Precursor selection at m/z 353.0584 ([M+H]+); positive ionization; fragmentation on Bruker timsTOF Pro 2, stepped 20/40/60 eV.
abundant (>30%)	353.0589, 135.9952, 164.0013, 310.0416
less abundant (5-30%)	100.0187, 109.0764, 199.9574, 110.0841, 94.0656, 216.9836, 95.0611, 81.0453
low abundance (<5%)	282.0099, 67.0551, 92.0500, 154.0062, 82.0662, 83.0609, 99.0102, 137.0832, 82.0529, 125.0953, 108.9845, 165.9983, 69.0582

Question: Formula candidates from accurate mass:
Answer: C13H13ClN6O2S (+0.6 ppm), C8H8ClF3N10O (-3.4 ppm), C13H7F3N6O3 (-5.8 ppm), C15H22Cl2OS2 (+6.3 ppm), C9H19Cl2FN4O3S (-7.9 ppm); 148 CHNOPSFCl formulas within 10 ppm
Question: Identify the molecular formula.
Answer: C13H13ClN6O2S
Question: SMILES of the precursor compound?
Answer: N#Cc1ccc(S(=O)(=O)NC2CCc3nnnn3CC2)cc1Cl
